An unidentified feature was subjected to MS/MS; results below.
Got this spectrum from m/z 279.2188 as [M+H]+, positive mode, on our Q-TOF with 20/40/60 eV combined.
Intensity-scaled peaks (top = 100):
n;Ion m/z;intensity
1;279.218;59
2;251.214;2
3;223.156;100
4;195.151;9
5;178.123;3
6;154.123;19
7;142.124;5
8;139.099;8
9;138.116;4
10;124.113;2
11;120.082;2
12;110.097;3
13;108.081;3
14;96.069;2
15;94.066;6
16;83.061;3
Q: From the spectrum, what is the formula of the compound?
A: C15H26N4O
Q: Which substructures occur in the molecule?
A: tertiary amine; morpholine
Q: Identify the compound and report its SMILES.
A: C1C(C2CC2)OC(C)CN1Cc1cn(C(C)(C)C)nn1
